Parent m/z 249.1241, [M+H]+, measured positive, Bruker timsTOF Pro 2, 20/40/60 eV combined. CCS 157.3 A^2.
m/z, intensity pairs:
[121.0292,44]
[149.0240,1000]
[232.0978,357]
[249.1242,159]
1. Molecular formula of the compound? C13H16N2O3
2. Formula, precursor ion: C13H17N2O3+
3. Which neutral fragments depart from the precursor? H3N (ammonia) to 232.0978
4. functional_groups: amide, primary amine, benzene ring, piperidine
5. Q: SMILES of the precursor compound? N1(C(=O)c2cccc3c2OCO3)CCCC(N)C1
6. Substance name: 1-(1,3-dioxaindane-4-carbonyl)piperidin-3-amine
